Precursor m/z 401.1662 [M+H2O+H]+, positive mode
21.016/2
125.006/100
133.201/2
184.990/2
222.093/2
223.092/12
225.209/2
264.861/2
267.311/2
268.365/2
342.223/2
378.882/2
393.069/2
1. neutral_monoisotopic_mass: 382.1463
2. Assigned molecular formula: C20H22N4O2S
3. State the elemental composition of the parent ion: C20H25N4O3S+
4. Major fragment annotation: 223.092 C11H15N2OS+, 125.006 C6H5OS+
5. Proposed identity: 3-methyl-2-{[4-(5-methylthiophene-2-carbonyl)piperazin-1-yl]methyl}-3,4-dihydroquinazolin-4-one
6. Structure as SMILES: Cc1ccc(C(=O)N2CCN(Cc3nc4ccccc4c(=O)n3C)CC2)s1
7. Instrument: Bruker timsTOF Pro 2
8. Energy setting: 20/40/60 eV combined
9. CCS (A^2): 206.4
